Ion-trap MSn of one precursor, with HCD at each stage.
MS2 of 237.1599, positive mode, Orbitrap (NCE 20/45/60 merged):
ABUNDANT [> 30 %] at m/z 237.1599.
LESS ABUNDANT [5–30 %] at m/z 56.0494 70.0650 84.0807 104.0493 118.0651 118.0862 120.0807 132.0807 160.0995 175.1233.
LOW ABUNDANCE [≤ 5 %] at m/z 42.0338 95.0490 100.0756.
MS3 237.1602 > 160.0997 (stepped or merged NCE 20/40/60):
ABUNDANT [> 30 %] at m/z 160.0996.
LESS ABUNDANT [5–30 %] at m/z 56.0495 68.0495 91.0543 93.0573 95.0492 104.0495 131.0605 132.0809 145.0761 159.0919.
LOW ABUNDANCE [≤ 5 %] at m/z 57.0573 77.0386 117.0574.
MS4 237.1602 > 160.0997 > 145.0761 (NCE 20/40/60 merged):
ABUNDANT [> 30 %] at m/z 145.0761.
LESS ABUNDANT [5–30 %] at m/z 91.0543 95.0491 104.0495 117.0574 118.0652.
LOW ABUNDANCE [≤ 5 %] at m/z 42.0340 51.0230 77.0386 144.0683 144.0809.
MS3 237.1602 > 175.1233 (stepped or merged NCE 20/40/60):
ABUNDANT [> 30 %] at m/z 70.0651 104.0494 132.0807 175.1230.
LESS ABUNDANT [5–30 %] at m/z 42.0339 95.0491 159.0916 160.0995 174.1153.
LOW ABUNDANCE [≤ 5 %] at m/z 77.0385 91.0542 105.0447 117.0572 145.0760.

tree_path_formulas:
C13H21N2O2+ -(C3H9O2)-> C10H12N2+ -(CH3)-> C9H9N2+
C13H21N2O2+ -(C2H6O2)-> C11H15N2+
{"adduct": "[M+H]+", "formula": "C13H20N2O2", "smiles": "c1ccc(N2CCN(CC(O)CO)CC2)cc1"}
